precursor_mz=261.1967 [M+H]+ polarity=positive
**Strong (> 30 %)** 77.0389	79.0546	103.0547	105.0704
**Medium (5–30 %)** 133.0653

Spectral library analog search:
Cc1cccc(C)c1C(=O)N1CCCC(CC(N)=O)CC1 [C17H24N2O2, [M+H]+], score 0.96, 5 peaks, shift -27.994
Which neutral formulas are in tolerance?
C16H24N2O (+2.2 ppm), C13H25FN2O2 (-2.2 ppm), C14H29O2P (-4.2 ppm), C15H29ClO (-4.9 ppm), C9H21FN8 (+8.1 ppm)
Deduce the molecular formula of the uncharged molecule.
C16H24N2O
Formula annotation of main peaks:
133.0653 C9H9O+; 105.0704 C8H9+; 103.0547 C8H7+; 79.0546 C6H7+; 77.0389 C6H5+
Loss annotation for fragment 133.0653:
C7H16N2
Please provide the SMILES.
C1CCN(C(=O)c2ccc(C)cc2C)CC1CNC
MS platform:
Bruker timsTOF Pro 2
CE:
60 eV
CCS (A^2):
163.4
